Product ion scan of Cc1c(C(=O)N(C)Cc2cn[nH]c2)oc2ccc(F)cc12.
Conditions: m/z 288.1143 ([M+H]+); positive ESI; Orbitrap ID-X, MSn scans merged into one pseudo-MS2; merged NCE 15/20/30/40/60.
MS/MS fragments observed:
# Mass | INTENSITY | ion
51.0230 | 0.04 | 
54.0336 | 0.11 | C3H4N+
58.0286 | 0.06 | C2H4NO+
75.0229 | 0.31 | 
81.0445 | 0.59 | C4H5N2+
91.0542 | 0.10 | 
101.0386 | 0.11 | C8H5+
113.0397 | 0.03 | 
119.0491 | 0.15 | 
121.0448 | 0.34 | C8H6F+
123.0353 | 0.02 | 
129.0447 | 0.18 | 
133.0448 | 0.06 | C9H6F+
149.0397 | 0.07 | C9H6FO+
163.0554 | 0.06 | 
177.0347 | 1.00 | C10H6FO2+
208.0770 | 0.20 | C11H11FNO2+
220.0771 | 0.16 | C12H11FNO2+
231.0931 | 0.04 | 
288.1146 | 0.55 | C15H15FN3O2+
